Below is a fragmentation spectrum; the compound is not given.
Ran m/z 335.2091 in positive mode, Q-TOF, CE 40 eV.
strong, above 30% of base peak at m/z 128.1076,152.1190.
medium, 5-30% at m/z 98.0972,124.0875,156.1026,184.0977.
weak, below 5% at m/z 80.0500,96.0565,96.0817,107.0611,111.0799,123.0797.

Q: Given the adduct [M+H]+, what is the neutral mass? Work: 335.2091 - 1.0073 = 334.2018 Da.
20 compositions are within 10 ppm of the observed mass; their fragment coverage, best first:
C14H27FN4O4 +0.6 ppm, 100%
C10H26N10OS +1.9 ppm, 100%
C17H26N4O3 +4.0 ppm, 100%
C11H27N8O2P +7.1 ppm, 100%
Tied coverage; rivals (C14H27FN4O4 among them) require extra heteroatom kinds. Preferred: C17H26N4O3, +4.0 ppm, RDBE 7.
Assign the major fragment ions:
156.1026 C8H14NO2+, loss of C9H13N3O
152.1190 C8H14N3+, loss of C9H13NO3
128.1076 C7H14NO+, loss of C10H13N3O2
124.0875 C6H10N3+, loss of C11H17NO3
98.0972 C6H12N+, loss of C11H15N3O3
Fragment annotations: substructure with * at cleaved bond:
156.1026 *CN1CCCCC(OC)C1=O
152.1190 *Nc1cc(C2CC2)n(CC)n1
124.0875 *Nc1cc(C2CC2)n(*)n1
Structure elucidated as CCn1nc(NC(=O)CN2CCCCC(OC)C2=O)cc1C1CC1; its formula is C17H26N4O3.
